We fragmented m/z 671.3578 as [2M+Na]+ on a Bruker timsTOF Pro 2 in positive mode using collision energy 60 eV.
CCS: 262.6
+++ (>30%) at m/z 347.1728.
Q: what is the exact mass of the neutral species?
324.1838
Formula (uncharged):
C20H24N2O2
What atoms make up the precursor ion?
C40H48N4NaO4+
Annotated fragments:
347.1728 C20H24N2NaO2+
